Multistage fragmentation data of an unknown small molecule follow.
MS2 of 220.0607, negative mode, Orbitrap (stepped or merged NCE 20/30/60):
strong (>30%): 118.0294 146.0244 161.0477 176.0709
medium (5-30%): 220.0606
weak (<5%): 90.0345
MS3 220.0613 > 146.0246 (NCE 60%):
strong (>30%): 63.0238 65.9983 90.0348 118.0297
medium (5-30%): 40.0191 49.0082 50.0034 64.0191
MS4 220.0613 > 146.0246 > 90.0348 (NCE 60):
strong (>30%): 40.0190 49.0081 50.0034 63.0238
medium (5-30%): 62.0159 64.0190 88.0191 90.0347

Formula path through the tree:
C11H10NO4- -(C3H6O2)-> C8H4NO2- -(C2O2)-> C6H4N-
adduct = [M-H]-
formula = C11H11NO4
smiles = COc1cc2cc(C(=O)O)[nH]c2cc1OC
